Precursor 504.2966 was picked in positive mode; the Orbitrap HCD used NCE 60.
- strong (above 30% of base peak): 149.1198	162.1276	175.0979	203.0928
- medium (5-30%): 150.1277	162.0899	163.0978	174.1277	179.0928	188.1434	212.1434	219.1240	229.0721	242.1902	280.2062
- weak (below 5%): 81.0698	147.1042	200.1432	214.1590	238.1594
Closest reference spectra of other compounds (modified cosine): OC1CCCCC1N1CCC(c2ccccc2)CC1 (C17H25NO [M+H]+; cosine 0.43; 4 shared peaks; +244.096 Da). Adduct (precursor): [M+H]+. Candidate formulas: C29H37N5O3 (-0.6 ppm), C20H39FN9O3P (-0.8 ppm), C20H45N3O9S (+3.3 ppm); 64 CHNOPSFCl formulas within 5 ppm. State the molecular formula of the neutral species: C29H37N5O3. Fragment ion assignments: 212.1434 C15H18N+, 203.0928 C10H11N4O+, 175.0979 C9H11N4+, 162.1276 C11H16N+, 149.1198 C10H15N+. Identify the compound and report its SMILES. CCc1cc(CCC2(C3CCCC3)CC(O)=C(Cc3nc4nc(C)cc(C)n4n3)C(=O)O2)cc(CC)n1. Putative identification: Filibuvir.
